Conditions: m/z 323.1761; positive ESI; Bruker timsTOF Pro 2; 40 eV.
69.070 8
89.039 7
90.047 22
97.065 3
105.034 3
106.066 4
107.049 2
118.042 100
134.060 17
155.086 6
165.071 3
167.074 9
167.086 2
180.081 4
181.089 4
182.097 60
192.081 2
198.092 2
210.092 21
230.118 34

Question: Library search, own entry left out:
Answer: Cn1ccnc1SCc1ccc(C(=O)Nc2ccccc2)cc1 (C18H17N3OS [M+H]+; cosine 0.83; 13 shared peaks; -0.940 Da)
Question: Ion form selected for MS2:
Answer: [M+H]+
Question: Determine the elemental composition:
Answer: C20H22N2O2
Question: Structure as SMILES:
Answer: O=C(Nc1ccccc1)c1ccc(CNC(=O)C2CCCC2)cc1
